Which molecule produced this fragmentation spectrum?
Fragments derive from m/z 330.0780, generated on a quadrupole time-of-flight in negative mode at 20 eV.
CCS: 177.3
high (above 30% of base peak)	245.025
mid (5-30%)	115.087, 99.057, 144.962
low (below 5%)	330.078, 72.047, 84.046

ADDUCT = [M-H]-
FORMULA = C14H19Cl2N3O2
SMILES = CNC(=O)CCN(C)C(=O)NC(C)c1ccc(Cl)cc1Cl
